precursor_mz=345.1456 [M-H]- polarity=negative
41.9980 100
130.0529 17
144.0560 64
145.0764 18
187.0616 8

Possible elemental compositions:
C17H28FO2PS (-0.8 ppm), C18H28ClFOS (-1.3 ppm), C11H22N8O3S (-2.0 ppm), C13H25F3N2O3S (-2.7 ppm), C19H18N6O (-3.9 ppm); 33 CHNOPSFCl formulas within 5 ppm
State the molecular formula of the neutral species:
C19H18N6O
Major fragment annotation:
187.0616 C9H7N4O-, 145.0764 C9H9N2-, 144.0560 C8H6N3-, 130.0529 C8H6N2-, 41.9980 CNO-
Notes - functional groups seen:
amide, benzene ring, pyridine, imidazole, pyrazole
In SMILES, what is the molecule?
Cn1c(CCNC(=O)c2cc(-c3ccccn3)n[nH]2)nc2ccccc21
Instrument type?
Orbitrap ID-X
Which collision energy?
60% (normalized)
